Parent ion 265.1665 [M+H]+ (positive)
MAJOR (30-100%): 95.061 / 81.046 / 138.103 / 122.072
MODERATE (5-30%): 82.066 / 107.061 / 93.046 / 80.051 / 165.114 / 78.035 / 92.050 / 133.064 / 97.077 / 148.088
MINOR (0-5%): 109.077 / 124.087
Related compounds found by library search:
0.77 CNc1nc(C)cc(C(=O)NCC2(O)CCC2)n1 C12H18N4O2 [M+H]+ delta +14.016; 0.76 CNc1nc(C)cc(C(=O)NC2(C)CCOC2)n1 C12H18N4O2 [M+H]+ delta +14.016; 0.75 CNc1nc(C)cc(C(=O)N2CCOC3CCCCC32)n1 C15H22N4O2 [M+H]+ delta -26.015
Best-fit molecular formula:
C13H20N4O2
Top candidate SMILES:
CNc1nc(C)cc(C(=O)NC2CCC2COC)n1
Annotated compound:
N-[(1R,2S)-2-(methoxymethyl)cyclobutyl]-6-methyl-2-(methylamino)pyrimidine-4-carboxamide
Instrument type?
Bruker timsTOF Pro 2
Collision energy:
60 eV
Collision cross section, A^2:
167.6
